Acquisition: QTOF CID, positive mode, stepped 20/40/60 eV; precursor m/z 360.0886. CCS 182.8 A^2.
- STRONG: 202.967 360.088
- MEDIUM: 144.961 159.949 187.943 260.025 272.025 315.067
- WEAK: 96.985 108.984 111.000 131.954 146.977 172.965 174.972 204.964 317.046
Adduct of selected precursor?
[M+H]+
Molecular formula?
C15H19Cl2N3O3
Detected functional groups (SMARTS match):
amide; methoxy; tertiary amine; benzene ring; aryl chloride
What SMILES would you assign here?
COc1cc(Cl)c(Cl)cc1C(=O)N1CCCN(CC(N)=O)CC1
Identity:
2-[4-(4,5-dichloro-2-methoxybenzoyl)-1,4-diazepan-1-yl]acetamide
